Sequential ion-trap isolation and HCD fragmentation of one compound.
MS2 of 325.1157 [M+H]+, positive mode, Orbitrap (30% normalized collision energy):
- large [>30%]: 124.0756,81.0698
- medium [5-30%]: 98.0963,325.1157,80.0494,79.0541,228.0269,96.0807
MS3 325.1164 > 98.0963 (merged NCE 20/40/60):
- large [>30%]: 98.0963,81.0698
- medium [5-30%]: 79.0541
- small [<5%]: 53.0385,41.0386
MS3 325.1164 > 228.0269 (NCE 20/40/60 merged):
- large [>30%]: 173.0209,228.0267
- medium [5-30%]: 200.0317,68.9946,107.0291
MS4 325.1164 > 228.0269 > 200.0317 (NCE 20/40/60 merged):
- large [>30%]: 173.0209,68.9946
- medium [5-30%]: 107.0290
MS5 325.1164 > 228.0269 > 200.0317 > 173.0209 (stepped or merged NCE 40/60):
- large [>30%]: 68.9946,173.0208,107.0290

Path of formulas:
C16H16F3N2O2+ -(C10H4F3NO2)-> C6H12N+
C16H16F3N2O2+ -(C6H11N)-> C10H5F3NO2+ -(CO)-> C9H5F3NO+ -(CHN)-> C8H4F3O+
- Which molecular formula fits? C16H15F3N2O2
- 2D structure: c1cc2cc(C(=O)N3CC4CCC3C4)[nH]c2cc1OC(F)(F)F
